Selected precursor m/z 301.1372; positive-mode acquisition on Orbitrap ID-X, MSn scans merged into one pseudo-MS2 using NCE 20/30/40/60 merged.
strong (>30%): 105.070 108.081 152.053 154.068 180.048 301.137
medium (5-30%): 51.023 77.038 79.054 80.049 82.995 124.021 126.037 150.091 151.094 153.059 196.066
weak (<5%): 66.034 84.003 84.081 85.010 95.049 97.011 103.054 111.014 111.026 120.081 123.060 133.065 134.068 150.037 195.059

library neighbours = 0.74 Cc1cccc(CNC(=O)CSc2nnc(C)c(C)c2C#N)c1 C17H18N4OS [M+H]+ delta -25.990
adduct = [M+H]+
formula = C17H20N2OS
precursor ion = C17H21N2OS+
fragments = 196.066 C9H12N2OS+; 180.048 C9H10NOS+; 154.068 C8H12NS+; 152.053 C8H10NS+; 126.037 C6H8NS+; 108.081 C7H10N+; 105.070 C8H9+; 82.995 C4H3S+
diagnostic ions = 77.038 = phenyl
smiles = Cc1ccc(CNC(=O)c2cc3c(s2)N(C)CCC3)cc1
name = 7-METHYL-N-[(4-METHYLPHENYL)METHYL]-4H,5H,6H,7H-THIENO[2,3-B]PYRIDINE-2-CARBOXAMIDE
